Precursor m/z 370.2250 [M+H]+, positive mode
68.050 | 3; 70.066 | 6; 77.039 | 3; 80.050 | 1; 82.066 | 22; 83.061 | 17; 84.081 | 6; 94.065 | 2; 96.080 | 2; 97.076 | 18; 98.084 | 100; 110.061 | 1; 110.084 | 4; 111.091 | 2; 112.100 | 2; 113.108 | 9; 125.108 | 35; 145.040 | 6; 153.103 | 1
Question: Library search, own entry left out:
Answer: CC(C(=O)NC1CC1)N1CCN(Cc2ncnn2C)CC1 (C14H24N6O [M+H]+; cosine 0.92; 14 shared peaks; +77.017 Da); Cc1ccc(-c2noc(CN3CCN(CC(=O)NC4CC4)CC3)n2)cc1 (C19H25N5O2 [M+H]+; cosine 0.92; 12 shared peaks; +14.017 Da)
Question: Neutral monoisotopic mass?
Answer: 369.2165
Question: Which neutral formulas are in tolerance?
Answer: C19H32ClN3O2 (-1.6 ppm), C20H27N5O2 (+3.4 ppm), C18H37Cl2NO2 (-6.5 ppm), C12H26F3N9O (-9.5 ppm); 33 CHNOPSFCl formulas within 10 ppm
Question: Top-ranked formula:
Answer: C20H27N5O2
Question: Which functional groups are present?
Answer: amide; tertiary amine; benzene ring; piperazine
Question: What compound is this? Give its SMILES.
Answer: CC(C(=O)NC1CC1)N1CCN(CCc2nc(-c3ccccc3)no2)CC1
Question: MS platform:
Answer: Bruker timsTOF Pro 2
Question: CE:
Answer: 60 eV
Question: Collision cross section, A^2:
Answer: 188.4
